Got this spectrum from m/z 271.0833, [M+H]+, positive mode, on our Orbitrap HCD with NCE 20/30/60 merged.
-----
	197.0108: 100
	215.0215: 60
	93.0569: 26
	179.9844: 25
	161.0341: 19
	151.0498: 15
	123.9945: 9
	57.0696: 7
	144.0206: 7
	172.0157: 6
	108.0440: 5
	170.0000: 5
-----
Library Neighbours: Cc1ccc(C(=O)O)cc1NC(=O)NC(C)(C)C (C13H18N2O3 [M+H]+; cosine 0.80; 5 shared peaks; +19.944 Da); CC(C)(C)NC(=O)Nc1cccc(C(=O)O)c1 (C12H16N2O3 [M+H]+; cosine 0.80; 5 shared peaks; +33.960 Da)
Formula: C12H15ClN2O3
Fragments: 215.0215 C8H8ClN2O3+, 197.0108 C8H6ClN2O2+, 93.0569 C6H7N+
Diagnostic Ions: 57.0696 = butyl cation
Smiles: CC(C)(C)NC(=O)Nc1cc(C(=O)O)ccc1Cl
